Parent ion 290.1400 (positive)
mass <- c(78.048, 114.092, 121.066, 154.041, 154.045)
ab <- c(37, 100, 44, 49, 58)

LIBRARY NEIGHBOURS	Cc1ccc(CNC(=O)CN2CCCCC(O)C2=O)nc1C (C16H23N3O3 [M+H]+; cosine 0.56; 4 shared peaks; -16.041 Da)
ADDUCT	[M+H-NH3]+
CANDIDATE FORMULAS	C15H27ClO4 (-1.7 ppm), C14H19FN6O (-3.8 ppm), C16H22N2O4 (+4.3 ppm); 25 CHNOPSFCl formulas within 10 ppm
FORMULA	C16H22N2O4
FRAGMENTS	121.066 C8H9O+, 114.092 C6H12NO+, 78.048 C6H6+
SMILES	COCC1(C(N)=O)CCCN1C(=O)Cc1cccc(OC)c1
INSTRUMENT	Bruker timsTOF Pro 2
COLLISION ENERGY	40 eV
